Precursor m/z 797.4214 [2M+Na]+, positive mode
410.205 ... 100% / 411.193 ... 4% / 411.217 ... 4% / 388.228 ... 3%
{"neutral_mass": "387.2158", "formula": "C21H29N3O4", "fragments": "410.205 C21H29N3NaO4+", "instrument": "Bruker timsTOF Pro 2", "collision_energy": "stepped 20/40/60 eV", "ccs": "276.2"}
